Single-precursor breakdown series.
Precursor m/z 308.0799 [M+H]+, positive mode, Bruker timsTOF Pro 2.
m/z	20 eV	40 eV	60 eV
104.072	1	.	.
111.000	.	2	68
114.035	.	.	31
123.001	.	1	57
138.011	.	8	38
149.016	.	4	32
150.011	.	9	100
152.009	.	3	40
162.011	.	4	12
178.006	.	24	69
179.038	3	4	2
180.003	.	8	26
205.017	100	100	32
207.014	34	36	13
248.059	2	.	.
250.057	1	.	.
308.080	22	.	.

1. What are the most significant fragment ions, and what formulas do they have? 205.017 C10H6ClN2O+; 162.011 C9H5ClN+; 111.000 C6H4Cl+
2. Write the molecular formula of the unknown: C14H14ClN3O3
3. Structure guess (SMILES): COC(=O)C(C)NC(=O)c1c[nH]nc1-c1ccccc1Cl
4. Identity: methyl (2S)-2-{[3-(2-chlorophenyl)-1H-pyrazol-4-yl]formamido}propanoate
